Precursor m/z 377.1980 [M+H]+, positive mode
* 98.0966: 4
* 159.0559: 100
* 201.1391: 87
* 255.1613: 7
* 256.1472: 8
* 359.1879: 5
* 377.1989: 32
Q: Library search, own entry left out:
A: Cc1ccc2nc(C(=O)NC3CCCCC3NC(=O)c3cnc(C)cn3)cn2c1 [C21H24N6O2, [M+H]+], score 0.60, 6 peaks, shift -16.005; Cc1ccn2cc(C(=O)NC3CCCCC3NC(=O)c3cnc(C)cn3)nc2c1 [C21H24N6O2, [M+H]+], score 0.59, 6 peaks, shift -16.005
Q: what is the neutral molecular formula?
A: C22H24N4O2
Q: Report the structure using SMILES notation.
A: Cn1cnc2cc(C(=O)N3CCCCC3CNC(=O)c3ccccc3)ccc21
Q: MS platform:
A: Bruker timsTOF Pro 2
Q: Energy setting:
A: 20 eV
Q: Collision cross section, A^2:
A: 194.7
